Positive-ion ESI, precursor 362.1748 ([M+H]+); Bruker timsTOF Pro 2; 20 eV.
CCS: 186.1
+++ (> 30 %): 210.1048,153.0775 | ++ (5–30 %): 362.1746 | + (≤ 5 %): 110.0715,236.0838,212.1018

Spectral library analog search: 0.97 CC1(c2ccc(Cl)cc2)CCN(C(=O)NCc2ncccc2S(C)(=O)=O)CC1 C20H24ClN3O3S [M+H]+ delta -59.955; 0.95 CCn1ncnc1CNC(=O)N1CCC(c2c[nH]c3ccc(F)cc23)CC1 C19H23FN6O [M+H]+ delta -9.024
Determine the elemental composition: C18H24ClN5O
What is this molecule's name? 4-(3-chlorophenyl)-N-[(1-ethyl-1H-1,2,4-triazol-5-yl)methyl]-4-methylpiperidine-1-carboxamide
Top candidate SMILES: CCn1ncnc1CNC(=O)N1CCC(C)(c2cccc(Cl)c2)CC1
